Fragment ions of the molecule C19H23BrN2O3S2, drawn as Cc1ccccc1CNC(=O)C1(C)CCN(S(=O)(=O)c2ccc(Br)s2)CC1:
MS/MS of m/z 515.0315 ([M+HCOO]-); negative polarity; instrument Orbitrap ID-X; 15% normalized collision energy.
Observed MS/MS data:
m_z = { 44.9978, 224.8681, 389.1011, 469.0262 };
rel = { 43, 11, 4, 100 };
label = ["", "C4H2BrO2S2-", "C19H21N2O3S2-", "C19H22BrN2O3S2-"]
